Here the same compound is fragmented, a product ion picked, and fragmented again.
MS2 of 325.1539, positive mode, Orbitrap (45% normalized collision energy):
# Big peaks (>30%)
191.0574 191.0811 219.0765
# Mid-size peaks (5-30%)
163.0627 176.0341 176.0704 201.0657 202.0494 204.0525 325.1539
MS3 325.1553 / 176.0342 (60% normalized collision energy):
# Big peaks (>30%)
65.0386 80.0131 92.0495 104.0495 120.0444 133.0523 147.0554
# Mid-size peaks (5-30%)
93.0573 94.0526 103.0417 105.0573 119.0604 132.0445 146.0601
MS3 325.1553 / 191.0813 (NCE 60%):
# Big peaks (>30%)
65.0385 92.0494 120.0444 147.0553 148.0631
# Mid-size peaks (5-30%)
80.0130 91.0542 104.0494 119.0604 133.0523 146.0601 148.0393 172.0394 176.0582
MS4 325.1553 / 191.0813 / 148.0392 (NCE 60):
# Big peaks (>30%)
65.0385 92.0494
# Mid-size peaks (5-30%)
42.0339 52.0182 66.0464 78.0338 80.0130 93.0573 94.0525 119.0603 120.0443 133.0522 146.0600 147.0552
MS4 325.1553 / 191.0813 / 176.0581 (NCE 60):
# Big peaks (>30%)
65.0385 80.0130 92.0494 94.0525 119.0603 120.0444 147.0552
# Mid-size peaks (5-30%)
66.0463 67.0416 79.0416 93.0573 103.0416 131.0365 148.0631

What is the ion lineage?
C19H21N2O3+, minus C10H15N gives C9H6NO3+
C19H21N2O3+, minus C9H10O gives C10H11N2O2+, minus C2H5N gives C8H6NO2+
C19H21N2O3+, minus C9H10O gives C10H11N2O2+, minus CH3 gives C9H8N2O2+
ADDUCT	[M+H]+
FORMULA	C19H20N2O3
SMILES	COc1ccc2c(c1OC)C(C)=NC(Cc1ccccc1)C(=O)N2
